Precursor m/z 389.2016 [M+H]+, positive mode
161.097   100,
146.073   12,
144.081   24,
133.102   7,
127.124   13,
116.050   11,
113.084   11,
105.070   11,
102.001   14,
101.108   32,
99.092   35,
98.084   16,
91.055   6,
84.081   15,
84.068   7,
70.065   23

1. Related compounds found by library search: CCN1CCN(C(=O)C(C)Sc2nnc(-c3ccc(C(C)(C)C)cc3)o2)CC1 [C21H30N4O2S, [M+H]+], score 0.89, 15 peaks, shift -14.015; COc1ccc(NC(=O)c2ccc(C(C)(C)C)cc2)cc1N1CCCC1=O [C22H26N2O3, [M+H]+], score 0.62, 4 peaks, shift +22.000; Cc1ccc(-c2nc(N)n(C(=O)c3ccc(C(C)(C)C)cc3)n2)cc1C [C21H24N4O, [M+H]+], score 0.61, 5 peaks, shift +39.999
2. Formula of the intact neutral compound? C20H28N4O2S
3. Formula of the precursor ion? C20H29N4O2S+
4. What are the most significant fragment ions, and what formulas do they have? 101.108 C5H13N2+; 99.092 C5H11N2+; 98.084 C5H10N2+; 84.081 C5H10N+; 70.065 C4H8N+
5. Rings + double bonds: 9
6. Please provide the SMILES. CC(Sc1nnc(-c2ccc(C(C)(C)C)cc2)o1)C(=O)N1CCN(C)CC1
7. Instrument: Bruker timsTOF Pro 2
8. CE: 60 eV
9. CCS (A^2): 202.0
